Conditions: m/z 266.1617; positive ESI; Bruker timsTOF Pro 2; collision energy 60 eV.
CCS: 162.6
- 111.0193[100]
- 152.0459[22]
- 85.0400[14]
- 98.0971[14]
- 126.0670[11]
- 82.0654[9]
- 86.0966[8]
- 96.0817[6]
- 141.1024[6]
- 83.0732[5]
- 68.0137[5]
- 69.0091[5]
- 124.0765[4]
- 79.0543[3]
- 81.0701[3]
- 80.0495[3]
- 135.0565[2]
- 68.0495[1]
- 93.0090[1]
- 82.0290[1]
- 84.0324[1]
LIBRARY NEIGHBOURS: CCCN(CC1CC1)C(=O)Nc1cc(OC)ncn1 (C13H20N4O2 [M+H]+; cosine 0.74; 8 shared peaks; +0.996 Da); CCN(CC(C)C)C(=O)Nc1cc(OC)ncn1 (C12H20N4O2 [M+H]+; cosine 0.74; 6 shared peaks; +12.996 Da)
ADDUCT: [M+H]+
NEUTRAL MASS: 265.1539
FORMULA: C12H19N5O2
FRAGMENTS: 152.0459 C6H6N3O2+; 141.1024 C7H13N2O+; 126.0670 C5H8N3O+; 98.0971 C6H12N+; 96.0817 C6H10N+; 86.0966 C5H12N+; 85.0400 C3H5N2O+; 82.0654 C5H8N+
NAME: 3-(2,2-dimethylpyrrolidin-3-yl)-1-(6-methoxypyrimidin-4-yl)urea
SMILES: C1(C)(C)NCCC1NC(=O)Nc1cc(OC)ncn1
